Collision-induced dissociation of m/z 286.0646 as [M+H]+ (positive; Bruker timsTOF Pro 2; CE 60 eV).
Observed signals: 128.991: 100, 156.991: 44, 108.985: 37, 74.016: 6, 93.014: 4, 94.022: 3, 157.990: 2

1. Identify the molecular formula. C13H13ClFNO3
2. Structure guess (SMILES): O=C(O)C1CCCN(C(=O)c2cccc(F)c2Cl)C1
3. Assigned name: 1-(2-chloro-3-fluorobenzoyl)piperidine-3-carboxylic acid
